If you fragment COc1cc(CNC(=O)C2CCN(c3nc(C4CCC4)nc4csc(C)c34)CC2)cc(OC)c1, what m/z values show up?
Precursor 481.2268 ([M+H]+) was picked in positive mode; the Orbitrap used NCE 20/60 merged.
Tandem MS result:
strong (>30%): 481.2269 151.0754 175.0326 204.0592 258.1061
medium (5-30%): 453.1959 286.1013 177.0483 192.0591 203.0639 230.0749 82.0650
weak (<5%): 191.0513 216.0592 232.0905 218.0749 262.1441 246.1111 244.0906 137.0598
